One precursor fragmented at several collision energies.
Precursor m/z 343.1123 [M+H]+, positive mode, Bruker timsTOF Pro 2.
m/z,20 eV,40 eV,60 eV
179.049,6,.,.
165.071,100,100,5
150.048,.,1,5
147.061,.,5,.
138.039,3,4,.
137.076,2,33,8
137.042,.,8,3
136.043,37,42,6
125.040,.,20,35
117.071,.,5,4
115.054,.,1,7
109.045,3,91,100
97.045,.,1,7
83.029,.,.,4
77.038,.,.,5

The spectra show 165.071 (C10H10FO+) as the strongest signal at low energy, with 109.045 (C7H6F+) taking its place at high energy.
{"fragments": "165.071 C10H10FO+, 137.076 C9H10F+, 136.043 C4H10NO2S+, 125.040 C7H6FO+, 109.045 C7H6F+", "formula": "C15H19FN2O4S", "smiles": "O=C(NC1CCS(=O)(=O)C1)NC1CCCOc2ccc(F)cc21"}
